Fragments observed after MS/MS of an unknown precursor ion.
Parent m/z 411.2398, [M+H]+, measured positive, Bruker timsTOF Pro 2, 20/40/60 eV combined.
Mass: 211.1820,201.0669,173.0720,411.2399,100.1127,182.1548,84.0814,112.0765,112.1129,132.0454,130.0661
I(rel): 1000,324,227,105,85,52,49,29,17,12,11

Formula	C23H30N4O3
Rdbe	11
Smiles	O=C(CCc1nc2ccccc2c(=O)[nH]1)N1CCC(C(=O)N2CCCCCC2)CC1
